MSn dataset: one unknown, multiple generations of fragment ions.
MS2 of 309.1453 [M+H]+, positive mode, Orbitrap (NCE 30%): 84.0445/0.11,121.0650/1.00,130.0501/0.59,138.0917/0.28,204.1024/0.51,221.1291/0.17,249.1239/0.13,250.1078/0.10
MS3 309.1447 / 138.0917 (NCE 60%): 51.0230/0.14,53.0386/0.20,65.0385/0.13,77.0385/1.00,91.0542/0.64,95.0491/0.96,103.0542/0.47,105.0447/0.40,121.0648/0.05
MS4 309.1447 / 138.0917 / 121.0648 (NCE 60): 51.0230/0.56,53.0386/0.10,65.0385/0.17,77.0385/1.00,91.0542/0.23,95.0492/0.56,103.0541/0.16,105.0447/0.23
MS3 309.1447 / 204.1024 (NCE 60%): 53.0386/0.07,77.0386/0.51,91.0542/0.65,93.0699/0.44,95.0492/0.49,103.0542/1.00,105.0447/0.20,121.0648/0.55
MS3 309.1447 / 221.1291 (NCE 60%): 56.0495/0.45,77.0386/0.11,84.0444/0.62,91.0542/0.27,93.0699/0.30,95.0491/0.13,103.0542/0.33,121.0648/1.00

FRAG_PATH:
C15H21N2O5+, minus C7H9NO4 gives C8H12NO+, minus H3N gives C8H9O+
C15H21N2O5+, minus C3H7NO3 gives C12H14NO2+
C15H21N2O5+, minus C3H4O3 gives C12H17N2O2+
So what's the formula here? C15H20N2O5. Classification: Phenols / 1-hydroxy-2-unsubstituted benzenoids. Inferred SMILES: CC(=O)NC(CCC(=O)O)C(=O)NCCc1ccc(O)cc1.
